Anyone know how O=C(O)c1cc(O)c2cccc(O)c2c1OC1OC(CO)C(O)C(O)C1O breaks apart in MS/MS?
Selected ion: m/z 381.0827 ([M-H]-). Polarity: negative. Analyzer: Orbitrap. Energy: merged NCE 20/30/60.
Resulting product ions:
173.024,3 [C10H5O3-] 174.032,54 [C10H6O3-] 217.050,4 [C12H9O4-] 218.021,100 [C11H6O5-] 219.029,4 [C11H7O5-] 229.050,3 [C13H9O4-] 247.060,3 [C13H11O5-] 381.080,12 [C17H17O10-]
